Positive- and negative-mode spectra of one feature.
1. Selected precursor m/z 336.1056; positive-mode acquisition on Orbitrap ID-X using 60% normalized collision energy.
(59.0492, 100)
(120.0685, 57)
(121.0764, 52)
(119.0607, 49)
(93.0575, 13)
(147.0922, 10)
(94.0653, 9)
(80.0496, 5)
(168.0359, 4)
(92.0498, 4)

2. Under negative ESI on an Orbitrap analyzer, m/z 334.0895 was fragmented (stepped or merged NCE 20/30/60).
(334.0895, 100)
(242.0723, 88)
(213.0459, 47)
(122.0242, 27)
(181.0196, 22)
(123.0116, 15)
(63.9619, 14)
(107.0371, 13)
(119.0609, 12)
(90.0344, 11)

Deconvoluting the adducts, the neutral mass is 335.0983 from 336.1056 as [M+H]+, 335.0968 from 334.0895 as [M-H]-.
1. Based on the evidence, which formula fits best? C12H21N3O4S2
2. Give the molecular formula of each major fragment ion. from the [M+H]+ precursor, 168.0359 C7H8N2OS+; 94.0653 C6H8N+; 93.0575 C6H7N+; 92.0498 C6H6N+; 59.0492 C3H7O+
3. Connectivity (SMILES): CN=S(=O)(c1ccc(NS(=O)(=O)CCOC)cc1)N(C)C
4. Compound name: 4-(2-methoxyethanesulfonamido)-N,N,N-trimethylbenzene-1-sulfonoimidamide
